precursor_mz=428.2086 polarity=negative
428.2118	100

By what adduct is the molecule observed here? [M-H]-. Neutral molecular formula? C25H27N5O2. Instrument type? Orbitrap ID-X. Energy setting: NCE 20.
